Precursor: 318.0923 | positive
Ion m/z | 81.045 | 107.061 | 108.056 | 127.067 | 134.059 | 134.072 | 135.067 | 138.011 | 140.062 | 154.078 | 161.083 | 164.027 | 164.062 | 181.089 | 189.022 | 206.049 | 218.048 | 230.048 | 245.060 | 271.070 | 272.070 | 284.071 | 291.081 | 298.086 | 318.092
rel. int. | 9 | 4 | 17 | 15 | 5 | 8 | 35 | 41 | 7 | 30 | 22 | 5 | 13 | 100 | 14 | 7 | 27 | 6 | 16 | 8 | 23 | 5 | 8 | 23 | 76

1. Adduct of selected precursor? [M+H]+
2. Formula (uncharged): C15H13ClFN5
3. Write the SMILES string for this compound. FCCn1cc(Nc2ccnc(-c3cccc(Cl)c3)n2)cn1
4. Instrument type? Bruker timsTOF Pro 2
5. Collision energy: 40 eV
6. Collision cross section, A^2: 177.5
